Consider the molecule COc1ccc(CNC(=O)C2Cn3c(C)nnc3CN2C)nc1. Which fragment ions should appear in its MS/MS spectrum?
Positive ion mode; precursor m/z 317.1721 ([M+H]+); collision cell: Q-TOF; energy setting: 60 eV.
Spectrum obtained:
Mz 92.0496 Int 100 (C6H6N+); Mz 110.0714 Int 48 (C5H8N3+); Mz 151.0988 Int 31 (C7H11N4+); Mz 84.0554 Int 23 (C3H6N3+); Mz 122.0604 Int 17 (C7H8NO+)
Mz 96.0556 Int 16 (C4H6N3+); Mz 82.0650 Int 16 (C5H8N+); Mz 83.0601 Int 15 (C4H7N2+); Mz 65.0389 Int 13; Mz 67.0422 Int 10 (C4H5N+)
Mz 149.0828 Int 10 (C7H9N4+); Mz 137.0728 Int 8 (C7H9N2O+)
Ion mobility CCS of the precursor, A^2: 172.2
